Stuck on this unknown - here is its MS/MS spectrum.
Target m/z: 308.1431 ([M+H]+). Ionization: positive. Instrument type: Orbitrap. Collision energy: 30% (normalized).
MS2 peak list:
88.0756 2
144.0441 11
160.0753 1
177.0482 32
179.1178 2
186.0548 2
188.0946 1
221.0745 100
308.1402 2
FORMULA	C15H21N3O2S
SMILES	CCCC(=O)NC(=S)Nc1ccccc1N1CCOCC1
